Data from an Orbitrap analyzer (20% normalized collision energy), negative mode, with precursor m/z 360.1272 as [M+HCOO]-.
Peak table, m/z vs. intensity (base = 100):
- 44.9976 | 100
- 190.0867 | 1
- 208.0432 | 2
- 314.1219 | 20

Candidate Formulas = C8H19F2N7O2S (+0.3 ppm), C10H17N7O5 (-0.4 ppm), C18H21NO2S (-1.0 ppm), C10H23ClFN5OS (-1.9 ppm), C11H24ClFN3O2P (+3.6 ppm); 19 CHNOPSFCl formulas within 5 ppm
Formula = C18H21NO2S
Fragments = 314.1219 C18H20NO2S-
Groups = amide, alcohol, thioether, benzene ring
Smiles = CSc1ccc(C(O)CNC(=O)Cc2cccc(C)c2)cc1
